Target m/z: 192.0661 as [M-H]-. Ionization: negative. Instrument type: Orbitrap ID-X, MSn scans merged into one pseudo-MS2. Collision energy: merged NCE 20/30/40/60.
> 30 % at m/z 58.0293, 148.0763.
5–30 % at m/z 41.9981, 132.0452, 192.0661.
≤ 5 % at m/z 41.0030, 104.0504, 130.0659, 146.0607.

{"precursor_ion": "C10H10NO3-", "diagnostic_ions": "41.9981 = cyanate", "formula": "C10H11NO3", "smiles": "CC(=O)NCc1ccc(C(=O)O)cc1", "name": "4-(acetamidomethyl)benzoic acid"}
